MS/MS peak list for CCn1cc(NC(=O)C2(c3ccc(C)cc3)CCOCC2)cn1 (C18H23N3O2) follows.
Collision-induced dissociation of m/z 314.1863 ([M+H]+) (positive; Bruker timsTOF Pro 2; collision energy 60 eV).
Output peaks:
strong (>30%): 117.070 [C9H9+] 105.070 [C8H9+] 115.055 [C9H7+] 91.055 [C7H7+]
medium (5-30%): 130.078 [C10H10+] 142.078 [C11H10+] 119.086 [C9H11+] 129.070 [C10H9+]
